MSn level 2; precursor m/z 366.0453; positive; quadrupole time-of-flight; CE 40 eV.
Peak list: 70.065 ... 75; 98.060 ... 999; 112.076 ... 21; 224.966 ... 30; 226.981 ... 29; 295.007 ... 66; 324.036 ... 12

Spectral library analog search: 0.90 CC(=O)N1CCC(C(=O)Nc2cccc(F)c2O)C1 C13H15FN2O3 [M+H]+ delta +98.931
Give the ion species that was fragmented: [M+H]+
Neutral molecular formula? C15H16BrN3O3
Which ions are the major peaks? 295.007 C12H12BrN2O2+, 98.060 C5H8NO+, 70.065 C4H8N+
Which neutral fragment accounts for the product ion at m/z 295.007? C3H5NO
Predicted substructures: amide, lactam, benzene ring, pyrrolidine, aryl bromide
Structure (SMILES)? CC(=O)N1CCC(C(=O)N2CC(=O)Nc3ccc(Br)cc32)C1
